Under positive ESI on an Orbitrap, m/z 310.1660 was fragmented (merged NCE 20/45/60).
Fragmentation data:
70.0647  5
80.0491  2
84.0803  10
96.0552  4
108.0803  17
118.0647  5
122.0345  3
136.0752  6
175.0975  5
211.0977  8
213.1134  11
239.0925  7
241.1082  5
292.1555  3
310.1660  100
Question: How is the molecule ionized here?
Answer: [M+H]+
Question: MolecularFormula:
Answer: C17H19N5O
Question: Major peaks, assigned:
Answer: 239.0925 C13H11N4O+, 213.1134 C12H13N4+, 211.0977 C12H11N4+, 84.0803 C5H10N+, 70.0647 C4H8N+
Question: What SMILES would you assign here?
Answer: Cc1cccc(-c2nc3nc(CN4CCCC4)cc(=O)n3[nH]2)c1
Question: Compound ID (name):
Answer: 2-(3-METHYLPHENYL)-5-[(PYRROLIDIN-1-YL)METHYL]-4H,7H-[1,2,4]TRIAZOLO[1,5-A]PYRIMIDIN-7-ONE
